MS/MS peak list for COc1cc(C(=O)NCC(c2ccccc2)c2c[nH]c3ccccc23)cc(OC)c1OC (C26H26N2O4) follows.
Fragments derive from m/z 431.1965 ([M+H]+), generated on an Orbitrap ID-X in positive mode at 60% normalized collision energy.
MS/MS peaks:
79.0541:13 96.0569:7 103.0541:25 109.0647:11 122.0362:8 124.0518:14 139.0753:25 152.0467:34 167.0703:13 185.0809:9 195.0652:100 220.1121:15
